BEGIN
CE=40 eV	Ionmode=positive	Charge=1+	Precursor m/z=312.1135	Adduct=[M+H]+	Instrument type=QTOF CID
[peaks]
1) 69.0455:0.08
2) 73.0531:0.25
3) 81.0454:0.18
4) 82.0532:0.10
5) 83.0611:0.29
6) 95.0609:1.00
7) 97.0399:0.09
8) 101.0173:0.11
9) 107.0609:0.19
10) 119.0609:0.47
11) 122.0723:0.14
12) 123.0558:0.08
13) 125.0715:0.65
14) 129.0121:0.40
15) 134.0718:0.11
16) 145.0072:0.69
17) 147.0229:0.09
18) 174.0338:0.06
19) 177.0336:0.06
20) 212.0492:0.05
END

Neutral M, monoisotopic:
311.1052
Give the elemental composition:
C12H17N5O3S
Assign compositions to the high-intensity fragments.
145.0072 C4H5N2O2S+, 129.0121 C4H5N2OS+, 125.0715 C6H9N2O+, 119.0609 C7H7N2+, 95.0609 C5H7N2+
RDB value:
7
Tentative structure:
n1(C)cnc(S(=O)(=O)N2CC(OC)CC2c2ncc[nH]2)c1
Which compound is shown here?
4-{[(4R)-2-(1H-imidazol-2-yl)-4-methoxypyrrolidin-1-yl]sulfonyl}-1-methyl-1H-imidazole
